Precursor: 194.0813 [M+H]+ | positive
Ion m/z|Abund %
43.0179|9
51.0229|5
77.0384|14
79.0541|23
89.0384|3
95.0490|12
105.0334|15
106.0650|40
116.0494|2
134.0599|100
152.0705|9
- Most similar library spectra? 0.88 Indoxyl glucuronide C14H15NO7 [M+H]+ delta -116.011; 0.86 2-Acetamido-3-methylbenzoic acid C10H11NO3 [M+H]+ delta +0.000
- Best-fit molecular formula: C10H11NO3
- Fragment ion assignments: 134.0599 C8H8NO+; 106.0650 C7H8N+; 105.0334 C7H5O+; 79.0541 C6H7+; 77.0384 C6H5+
- What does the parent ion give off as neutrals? C2H4O2 (acetic acid) to 134.0599
- What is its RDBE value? 6
- Common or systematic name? 2-(2-acetamidophenyl)acetic acid
- Structure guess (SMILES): c1(NC(C)=O)ccccc1CC(=O)O
- MS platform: Orbitrap ID-X, MSn scans merged into one pseudo-MS2
- CE: NCE 15/20/40/60 merged
